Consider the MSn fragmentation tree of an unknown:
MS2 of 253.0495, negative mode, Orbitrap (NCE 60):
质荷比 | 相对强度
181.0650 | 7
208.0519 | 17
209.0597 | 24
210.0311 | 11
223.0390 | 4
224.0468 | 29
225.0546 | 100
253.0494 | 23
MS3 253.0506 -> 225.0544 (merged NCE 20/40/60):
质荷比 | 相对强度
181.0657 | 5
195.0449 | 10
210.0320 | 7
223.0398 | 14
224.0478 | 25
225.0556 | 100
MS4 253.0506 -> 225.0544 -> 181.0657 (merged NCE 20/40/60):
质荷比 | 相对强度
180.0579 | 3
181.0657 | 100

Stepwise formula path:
C15H9O4- -(CO)-> C14H9O3- -(CO2)-> C13H9O-
Adduct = [M-H]-
Formula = C15H10O4
Class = Benzenoids / Anthracenes
Name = Rubiadin
Smiles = Cc1c(O)cc2c(c1O)C(=O)c1ccccc1C2=O
